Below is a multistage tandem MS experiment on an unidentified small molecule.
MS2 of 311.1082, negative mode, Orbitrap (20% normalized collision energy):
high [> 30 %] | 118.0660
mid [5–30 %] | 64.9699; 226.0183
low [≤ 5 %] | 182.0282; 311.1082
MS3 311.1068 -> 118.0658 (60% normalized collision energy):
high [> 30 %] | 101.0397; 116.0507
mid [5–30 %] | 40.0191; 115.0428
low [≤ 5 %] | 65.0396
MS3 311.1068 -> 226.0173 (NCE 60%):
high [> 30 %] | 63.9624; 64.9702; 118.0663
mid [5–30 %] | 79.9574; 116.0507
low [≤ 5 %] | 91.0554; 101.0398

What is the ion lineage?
C14H19N2O4S- -(C6H11NO4S)-> C8H8N-
C14H19N2O4S- -(C5H11N)-> C9H8NO4S-
Ionized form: [M-H]-. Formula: C14H20N2O4S. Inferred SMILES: CC1CCCN1S(=O)(=O)NC(Cc1ccccc1)C(=O)O. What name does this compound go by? (2R)-2-{[(2-methylpyrrolidin-1-yl)sulfonyl]amino}-3-phenylpropanoic acid.
